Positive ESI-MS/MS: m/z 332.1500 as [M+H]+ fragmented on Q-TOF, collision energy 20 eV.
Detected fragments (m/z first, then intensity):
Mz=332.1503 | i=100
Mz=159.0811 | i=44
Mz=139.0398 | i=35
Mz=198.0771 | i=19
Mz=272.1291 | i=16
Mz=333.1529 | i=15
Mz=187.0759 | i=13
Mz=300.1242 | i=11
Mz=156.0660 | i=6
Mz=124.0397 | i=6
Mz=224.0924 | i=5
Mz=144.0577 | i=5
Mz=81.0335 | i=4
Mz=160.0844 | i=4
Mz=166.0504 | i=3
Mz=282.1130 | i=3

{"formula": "C18H21NO5", "smiles": "o1c(COC)ccc1C(=O)N1CC(O)CC1c1cccc(OC)c1"}
